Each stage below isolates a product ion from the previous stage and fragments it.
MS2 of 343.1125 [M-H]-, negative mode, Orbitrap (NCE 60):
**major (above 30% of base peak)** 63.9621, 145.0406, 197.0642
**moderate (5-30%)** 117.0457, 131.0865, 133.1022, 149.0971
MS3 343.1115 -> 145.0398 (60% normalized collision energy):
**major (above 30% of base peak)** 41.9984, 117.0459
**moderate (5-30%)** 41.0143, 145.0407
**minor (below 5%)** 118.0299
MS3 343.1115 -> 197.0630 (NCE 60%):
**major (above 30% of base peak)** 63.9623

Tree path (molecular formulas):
C18H19N2O3S- -(C10H14O2S)-> C8H5N2O-
C18H19N2O3S- -(C8H6N2O)-> C10H13O2S-
formula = C18H20N2O3S
smiles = CCC(C)c1ccc(S(=O)(=O)N2CC(=O)Nc3ccccc32)cc1
